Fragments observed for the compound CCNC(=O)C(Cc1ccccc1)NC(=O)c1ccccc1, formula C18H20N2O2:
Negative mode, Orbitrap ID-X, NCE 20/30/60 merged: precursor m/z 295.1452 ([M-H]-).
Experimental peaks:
dominant, >30%: 41.9983 [CNO-] 120.0450 [C7H6NO-] 174.0918 [C11H12NO-]
intermediate, 5-30%: 295.1447 [C18H19N2O2-]
minor, <5%: 131.0497 [C9H7O-]
